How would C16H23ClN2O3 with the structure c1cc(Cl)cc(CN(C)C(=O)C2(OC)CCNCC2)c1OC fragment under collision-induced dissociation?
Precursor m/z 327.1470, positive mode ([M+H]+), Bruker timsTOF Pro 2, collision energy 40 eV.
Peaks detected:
85.066 (17) [C5H9O+]
89.040 (2) [C7H5+]
91.055 (4) [C7H7+]
110.061 (5) [C6H8NO+]
114.092 (9) [C6H12NO+]
125.016 (48) [C7H6Cl+]
127.032 (10) [C7H8Cl+]
155.027 (100) [C8H8ClO+]
